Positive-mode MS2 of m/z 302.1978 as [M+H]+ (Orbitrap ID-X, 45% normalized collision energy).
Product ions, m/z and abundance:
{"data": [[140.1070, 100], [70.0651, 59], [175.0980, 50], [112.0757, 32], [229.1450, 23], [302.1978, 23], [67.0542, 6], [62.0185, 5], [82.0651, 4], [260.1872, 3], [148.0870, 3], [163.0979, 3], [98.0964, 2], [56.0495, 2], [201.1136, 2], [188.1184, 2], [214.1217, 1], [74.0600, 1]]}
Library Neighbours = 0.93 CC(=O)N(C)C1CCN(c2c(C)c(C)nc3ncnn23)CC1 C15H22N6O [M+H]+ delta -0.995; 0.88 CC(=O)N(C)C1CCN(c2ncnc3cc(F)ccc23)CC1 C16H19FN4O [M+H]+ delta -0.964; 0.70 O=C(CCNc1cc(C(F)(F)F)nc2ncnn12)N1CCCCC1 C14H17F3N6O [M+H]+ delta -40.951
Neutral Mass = 301.1903
Candidate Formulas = C8H25ClFN9 (-0.1 ppm), C16H23N5O (+0.9 ppm), C16H31NS2 (+2.4 ppm), C13H24FN5O2 (-2.9 ppm), C14H28N3O2P (-4.6 ppm)
Formula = C16H23N5O
Fragments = 175.0980 C9H11N4+, 140.1070 C8H14NO+, 70.0651 C4H8N+
Rdbe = 8
Groups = amide; piperidine; pyrazole; pyrimidine
Smiles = CC(=O)N(C)C1CCN(c2cc(C)nc3cc(C)nn23)CC1
